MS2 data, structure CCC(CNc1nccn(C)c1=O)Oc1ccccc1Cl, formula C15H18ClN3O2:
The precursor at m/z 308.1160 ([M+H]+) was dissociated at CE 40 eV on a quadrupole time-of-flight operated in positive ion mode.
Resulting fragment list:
strong (>30%): 126.067 [C5H8N3O+] 138.067 [C6H8N3O+]
medium (5-30%): 98.071 [C4H8N3+] 111.056 [C5H7N2O+] 125.059 150.066 [C7H8N3O+] 180.114 [C9H14N3O+]
Ion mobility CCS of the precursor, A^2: 167.6
